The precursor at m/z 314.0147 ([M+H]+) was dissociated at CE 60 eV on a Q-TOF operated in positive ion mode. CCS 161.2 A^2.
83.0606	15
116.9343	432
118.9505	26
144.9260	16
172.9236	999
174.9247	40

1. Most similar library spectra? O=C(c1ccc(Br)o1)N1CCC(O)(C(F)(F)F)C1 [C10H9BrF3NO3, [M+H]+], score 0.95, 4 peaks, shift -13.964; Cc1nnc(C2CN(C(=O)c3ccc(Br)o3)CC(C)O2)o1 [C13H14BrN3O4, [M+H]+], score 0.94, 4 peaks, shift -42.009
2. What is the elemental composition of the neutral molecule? C11H12BrN3O3
3. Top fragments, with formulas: 172.9236 C5H2BrO2+, 116.9343 C3H2Br+
4. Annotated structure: Cc1nc(C(C)(C)NC(=O)c2ccc(Br)o2)no1
5. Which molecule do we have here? 5-bromo-N-[2-(5-methyl-1,2,4-oxadiazol-3-yl)propan-2-yl]furan-2-carboxamide
